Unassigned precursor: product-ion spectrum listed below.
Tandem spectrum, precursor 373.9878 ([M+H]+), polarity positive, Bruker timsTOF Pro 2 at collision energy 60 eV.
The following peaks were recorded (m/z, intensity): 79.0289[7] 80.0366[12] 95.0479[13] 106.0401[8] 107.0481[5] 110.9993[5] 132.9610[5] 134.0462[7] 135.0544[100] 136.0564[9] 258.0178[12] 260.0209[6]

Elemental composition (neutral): C12H9Cl2N5O3S. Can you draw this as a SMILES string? COc1cc(Cl)c(S(=O)(=O)Nc2nc3ncccn3n2)cc1Cl. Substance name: 2,5-dichloro-4-methoxy-N-{[1,2,4]triazolo[1,5-a]pyrimidin-2-yl}benzene-1-sulfonamide.
